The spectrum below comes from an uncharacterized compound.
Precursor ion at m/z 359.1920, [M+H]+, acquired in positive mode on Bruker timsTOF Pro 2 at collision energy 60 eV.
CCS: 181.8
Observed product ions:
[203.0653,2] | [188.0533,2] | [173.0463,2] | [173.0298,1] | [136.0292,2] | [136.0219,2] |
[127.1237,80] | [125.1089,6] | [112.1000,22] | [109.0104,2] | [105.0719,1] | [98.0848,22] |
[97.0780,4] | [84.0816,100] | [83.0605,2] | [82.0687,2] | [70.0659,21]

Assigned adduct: [M+H]+. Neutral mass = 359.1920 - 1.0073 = 358.1847 Da.
55 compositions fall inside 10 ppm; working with C19H26N4OS (+5.6 ppm; RDBE 9).
Identify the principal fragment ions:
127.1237 C7H15N2+, loss of C12H12N2OS
125.1089 C7H13N2+, loss of C12H14N2OS
112.1000 C6H12N2+, loss of C13H15N2OS
98.0848 C5H10N2+, loss of C14H17N2OS
97.0780 C5H9N2+, loss of C14H18N2OS
84.0816 C5H10N+, loss of C14H17N3OS
70.0659 C4H8N+, loss of C15H19N3OS; pyrrolinium (proline/pyrrolidine immonium)
For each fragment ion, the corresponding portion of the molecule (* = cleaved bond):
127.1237 *C(C)N1CCN(C)CC1
125.1089 *C(C)N1CCN(C)CC1
98.0848 *N1CCN(C)CC1
97.0780 *N1CCN(C)CC1
Note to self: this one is CC(C(=O)N1CCCC1c1nc2ccccc2s1)N1CCN(C)CC1, C19H26N4OS.
